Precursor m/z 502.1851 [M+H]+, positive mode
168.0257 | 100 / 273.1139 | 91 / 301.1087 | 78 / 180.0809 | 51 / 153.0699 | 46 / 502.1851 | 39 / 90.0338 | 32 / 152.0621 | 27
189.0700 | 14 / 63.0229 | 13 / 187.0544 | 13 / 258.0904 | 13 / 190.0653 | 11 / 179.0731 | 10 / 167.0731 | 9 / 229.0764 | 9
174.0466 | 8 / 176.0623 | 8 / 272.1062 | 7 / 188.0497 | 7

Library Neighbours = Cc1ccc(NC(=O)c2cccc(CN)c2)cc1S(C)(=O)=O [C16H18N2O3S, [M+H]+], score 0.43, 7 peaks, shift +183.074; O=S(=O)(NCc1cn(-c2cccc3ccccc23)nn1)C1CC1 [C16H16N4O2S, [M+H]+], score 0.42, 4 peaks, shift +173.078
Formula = C28H22F3N5O
Name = FGFR1/DDR2 inhibitor 1
Smiles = Cc1ccc(C(=O)Nc2cccc(C(F)(F)F)c2)cc1-c1ccc2c(-c3cnn(C4CC4)c3)n[nH]c2c1
Instrument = Orbitrap ID-X, MSn scans merged into one pseudo-MS2
Collision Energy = merged NCE 20/40/45/60
